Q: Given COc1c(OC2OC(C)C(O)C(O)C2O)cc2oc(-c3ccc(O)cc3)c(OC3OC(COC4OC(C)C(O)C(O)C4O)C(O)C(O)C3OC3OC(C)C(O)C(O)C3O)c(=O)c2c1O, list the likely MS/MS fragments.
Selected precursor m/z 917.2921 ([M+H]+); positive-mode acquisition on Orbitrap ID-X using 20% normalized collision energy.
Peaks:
71.0488	3	C4H7O+
85.0280	7	C4H5O2+
129.0542	7	C6H9O3+
147.0648	3	C6H11O4+
317.0657	100
463.1233	41	C22H23O11+
625.1752	4
